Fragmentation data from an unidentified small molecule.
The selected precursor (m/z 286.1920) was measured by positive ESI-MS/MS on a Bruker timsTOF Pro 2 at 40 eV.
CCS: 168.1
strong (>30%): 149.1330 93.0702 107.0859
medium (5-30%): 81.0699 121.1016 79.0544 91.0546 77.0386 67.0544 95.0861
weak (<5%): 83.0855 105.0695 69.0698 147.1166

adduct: [M+H]+
formula: C17H23N3O
smiles: CN(CC12CC3CC(CC(C3)C1)C2)C(=O)c1cnccn1
